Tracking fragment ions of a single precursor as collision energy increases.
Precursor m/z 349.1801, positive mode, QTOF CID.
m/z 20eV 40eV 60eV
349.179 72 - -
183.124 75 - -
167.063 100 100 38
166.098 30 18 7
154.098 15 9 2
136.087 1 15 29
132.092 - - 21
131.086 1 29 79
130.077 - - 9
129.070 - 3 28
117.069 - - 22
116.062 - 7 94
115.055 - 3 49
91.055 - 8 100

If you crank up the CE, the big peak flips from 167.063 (C10H12Cl+) to 91.055 (C7H7+).
Question: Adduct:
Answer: [M+H]+
Question: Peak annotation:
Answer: 183.124 C8H15N4O+, 167.063 C10H12Cl+, 166.098 C8H12N3O+, 154.098 C7H12N3O+, 136.087 C7H10N3+, 131.086 C10H11+, 129.070 C10H9+, 116.062 C9H8+
Question: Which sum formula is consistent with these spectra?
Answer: C18H25ClN4O
Question: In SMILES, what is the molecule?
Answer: Cc1nnc(C2OCCC2CNC(C)c2cc(C)c(C)cc2Cl)[nH]1
Question: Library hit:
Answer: [1-(2-chloro-4,5-dimethylphenyl)ethyl]({[(2S,3S)-2-(5-methyl-4H-1,2,4-triazol-3-yl)oxolan-3-yl]methyl})amine
